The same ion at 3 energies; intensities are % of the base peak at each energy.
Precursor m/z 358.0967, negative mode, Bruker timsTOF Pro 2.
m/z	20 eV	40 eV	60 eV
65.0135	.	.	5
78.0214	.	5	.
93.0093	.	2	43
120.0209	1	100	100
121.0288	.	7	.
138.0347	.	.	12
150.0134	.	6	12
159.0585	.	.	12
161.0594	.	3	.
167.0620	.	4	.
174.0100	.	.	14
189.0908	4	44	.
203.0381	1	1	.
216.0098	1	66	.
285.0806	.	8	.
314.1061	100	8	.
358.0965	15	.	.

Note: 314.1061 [C17H17ClN3O-] is the top peak at low CE, replaced by 120.0209 [C5H2N3O-] once the energy is high.
1. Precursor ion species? [M-H]-
2. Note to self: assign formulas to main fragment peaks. 314.1061 C17H17ClN3O-; 174.0100 C10H5ClN-; 150.0134 C8H5ClN-; 120.0209 C5H2N3O-; 93.0093 C4HN2O-
3. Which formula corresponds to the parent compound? C18H18ClN3O3
4. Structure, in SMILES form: O=C(O)c1cnc(C(=O)N(Cc2ccccc2Cl)C2CCCC2)cn1
